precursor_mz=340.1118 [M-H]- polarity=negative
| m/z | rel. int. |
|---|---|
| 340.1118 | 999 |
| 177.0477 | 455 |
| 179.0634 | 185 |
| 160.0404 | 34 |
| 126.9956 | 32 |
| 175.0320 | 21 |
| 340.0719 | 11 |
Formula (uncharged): C20H20ClNO2
Write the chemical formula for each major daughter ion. 179.0634 C11H12Cl-, 177.0477 C11H10Cl-, 160.0404 C9H6NO2-
Which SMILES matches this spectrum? CC(=O)c1cccc(NC(=O)C2(c3ccc(Cl)cc3)CCCC2)c1
Instrument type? Orbitrap ID-X
CE: 20% (normalized)
